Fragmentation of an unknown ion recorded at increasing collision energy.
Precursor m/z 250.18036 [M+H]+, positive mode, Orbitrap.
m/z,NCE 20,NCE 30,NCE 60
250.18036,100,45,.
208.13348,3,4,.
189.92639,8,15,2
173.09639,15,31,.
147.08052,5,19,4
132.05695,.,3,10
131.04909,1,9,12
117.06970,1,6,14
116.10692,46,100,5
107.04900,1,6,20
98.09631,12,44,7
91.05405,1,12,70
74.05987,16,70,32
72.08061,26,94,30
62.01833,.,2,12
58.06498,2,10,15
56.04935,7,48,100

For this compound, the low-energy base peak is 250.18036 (C15H24NO2+) and the high-energy base peak is 56.04935 (C3H6N+).
Question: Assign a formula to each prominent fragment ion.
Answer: 173.09639 C12H13O+; 147.08052 C10H11O+; 132.05695 C9H8O+; 131.04909 C9H7O+; 117.06970 C9H9+; 116.10692 C6H14NO+; 107.04900 C7H7O+; 98.09631 C6H12N+
Question: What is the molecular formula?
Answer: C15H23NO2
Question: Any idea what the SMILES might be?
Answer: C=CCc1ccccc1OCC(O)CNC(C)C
Question: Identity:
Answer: Alprenolol
